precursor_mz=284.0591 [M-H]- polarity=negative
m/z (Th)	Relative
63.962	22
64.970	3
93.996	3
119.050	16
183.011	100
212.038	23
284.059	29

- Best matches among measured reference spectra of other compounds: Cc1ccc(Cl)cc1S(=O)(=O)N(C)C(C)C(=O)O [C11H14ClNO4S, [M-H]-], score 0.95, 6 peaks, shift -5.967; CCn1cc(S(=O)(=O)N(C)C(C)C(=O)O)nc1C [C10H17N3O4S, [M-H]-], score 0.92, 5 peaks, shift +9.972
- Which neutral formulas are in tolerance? C7H16ClN5O3S (+0.5 ppm), C10H17F2NO2S2 (-1.8 ppm), C12H15NO5S (-2.5 ppm), C8H11F4N5S (-2.6 ppm), C8H9ClFN9 (+3.6 ppm); 14 CHNOPSFCl formulas within 5 ppm
- Which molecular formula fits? C12H15NO5S
- Assigned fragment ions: 212.038 C9H10NO3S-, 183.011 C8H7O3S-, 119.050 C8H7O-, 64.970 HO2S-, 63.962 O2S-
- Tentative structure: CC(C(=O)O)N(C)S(=O)(=O)c1ccc2c(c1)CCO2
- Instrument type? Orbitrap ID-X
- Which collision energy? merged NCE 20/30/60
